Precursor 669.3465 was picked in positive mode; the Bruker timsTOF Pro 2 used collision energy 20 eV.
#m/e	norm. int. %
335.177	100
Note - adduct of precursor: [2M+H]+
Neutral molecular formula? C18H23FN2O3
